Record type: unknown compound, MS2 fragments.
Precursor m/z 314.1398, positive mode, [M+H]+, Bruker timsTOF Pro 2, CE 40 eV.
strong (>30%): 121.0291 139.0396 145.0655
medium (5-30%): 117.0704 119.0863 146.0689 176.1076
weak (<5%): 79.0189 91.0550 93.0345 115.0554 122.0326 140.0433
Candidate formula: C18H19NO4
Exam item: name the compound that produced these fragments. 5-{[1-(2,3-dihydro-1H-inden-5-yl)-N-methylformamido]methyl}-2-methylfuran-3-carboxylic acid
Write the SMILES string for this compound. Cc1oc(CN(C)C(=O)c2ccc3c(c2)CCC3)cc1C(=O)O
